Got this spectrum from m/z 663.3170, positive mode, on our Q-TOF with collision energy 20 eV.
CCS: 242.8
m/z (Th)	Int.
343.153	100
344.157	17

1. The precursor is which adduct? [2M+Na]+
2. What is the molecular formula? C19H20N4O
